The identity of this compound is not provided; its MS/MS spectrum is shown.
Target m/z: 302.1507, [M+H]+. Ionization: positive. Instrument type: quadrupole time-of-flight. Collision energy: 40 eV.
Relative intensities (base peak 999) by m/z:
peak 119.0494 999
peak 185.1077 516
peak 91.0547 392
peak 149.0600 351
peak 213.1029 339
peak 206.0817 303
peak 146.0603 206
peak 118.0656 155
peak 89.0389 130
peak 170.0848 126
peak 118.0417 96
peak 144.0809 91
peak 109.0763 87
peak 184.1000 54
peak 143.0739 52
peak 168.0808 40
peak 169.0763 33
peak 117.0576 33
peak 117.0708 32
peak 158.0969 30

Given [M+H]+, one obtains M = 302.1507 - 1.0073 = 301.1434 Da.
Within 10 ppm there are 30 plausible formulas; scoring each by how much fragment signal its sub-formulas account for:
C16H19N3O3 +2.6 ppm, 100%
C10H20N7O2P +6.0 ppm, 100%
C9H16FN9O2 +7.7 ppm, 100%
Coverage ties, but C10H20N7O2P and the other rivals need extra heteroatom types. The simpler C16H19N3O3 is right (+2.6 ppm; RDBE 9).
So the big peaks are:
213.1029 C13H13N2O+, loss of C3H7NO2
206.0817 C11H12NO3+, loss of C5H8N2
185.1077 C12H13N2+, loss of C4H7NO3
170.0848 C11H10N2+, loss of C5H10NO3
146.0603 C9H8NO+, loss of C7H12N2O2
119.0494 C8H7O+, loss of C8H13N3O2
118.0656 C8H8N+, loss of C8H12N2O3
91.0547 C7H7+, loss of C9H13N3O3; benzyl/tropylium
89.0389 C7H5+, loss of C9H15N3O3
Identity: methyl 2-({3-[(3,5-dimethyl-1H-pyrazol-1-yl)methyl]phenyl}formamido)acetate, C16H19N3O3, structure COC(=O)CNC(=O)c1cccc(Cn2nc(C)cc2C)c1.
